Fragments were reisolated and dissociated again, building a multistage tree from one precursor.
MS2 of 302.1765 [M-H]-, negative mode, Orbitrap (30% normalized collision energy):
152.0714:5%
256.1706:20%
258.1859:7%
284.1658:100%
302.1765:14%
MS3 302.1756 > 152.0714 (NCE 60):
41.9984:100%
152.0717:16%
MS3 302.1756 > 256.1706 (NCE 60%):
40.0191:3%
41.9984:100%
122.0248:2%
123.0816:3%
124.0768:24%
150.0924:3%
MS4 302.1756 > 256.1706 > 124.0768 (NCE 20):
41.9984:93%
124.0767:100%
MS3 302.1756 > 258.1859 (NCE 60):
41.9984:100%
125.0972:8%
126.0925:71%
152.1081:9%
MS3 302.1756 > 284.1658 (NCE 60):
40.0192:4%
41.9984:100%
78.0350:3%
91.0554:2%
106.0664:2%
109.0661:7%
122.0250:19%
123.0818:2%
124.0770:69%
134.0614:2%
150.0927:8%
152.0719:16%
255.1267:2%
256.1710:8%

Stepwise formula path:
C18H24NO3- -(C10H14O)-> C8H10NO2-
C18H24NO3- -(CH2O2)-> C17H22NO- -(C10H12)-> C7H10NO-
C18H24NO3- -(CO2)-> C17H24NO-
C18H24NO3- -(H2O)-> C18H22NO2-
What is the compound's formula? C18H25NO3
Annotated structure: CC(CCc1ccccc1)NC(=O)C1CCCCC1C(=O)O
Structure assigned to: 2-[(4-phenylbutan-2-yl)carbamoyl]cyclohexanecarboxylic acid
